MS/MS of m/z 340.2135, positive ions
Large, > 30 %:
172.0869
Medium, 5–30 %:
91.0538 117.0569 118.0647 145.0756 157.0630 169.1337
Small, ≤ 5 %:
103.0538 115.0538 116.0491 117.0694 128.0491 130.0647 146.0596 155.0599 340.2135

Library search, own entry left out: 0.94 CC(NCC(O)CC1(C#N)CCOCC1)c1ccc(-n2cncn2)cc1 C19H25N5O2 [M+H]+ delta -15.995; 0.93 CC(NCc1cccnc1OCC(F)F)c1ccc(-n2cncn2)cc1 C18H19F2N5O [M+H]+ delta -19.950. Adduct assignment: [M+H]+. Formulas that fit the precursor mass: C11H27ClFN9 (+0.1 ppm), C19H25N5O (+0.9 ppm), C16H34FNOS2 (-1.1 ppm), C15H30FNO6 (+1.5 ppm), C18H30ClN3O (-4.5 ppm); 11 CHNOPSFCl formulas within 5 ppm. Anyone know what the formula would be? C19H25N5O. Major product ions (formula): 172.0869 C10H10N3+, 169.1337 C9H17N2O+, 157.0630 C9H7N3+, 118.0647 C8H8N+, 117.0694 C9H9+, 117.0569 C8H7N+, 91.0538 C7H7+. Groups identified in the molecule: secondary amine; nitrile; benzene ring. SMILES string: CC(NCCCC1(C#N)CCOCC1)c1ccc(-n2cncn2)cc1. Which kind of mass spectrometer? Orbitrap ID-X. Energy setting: NCE 15/20/60 merged.
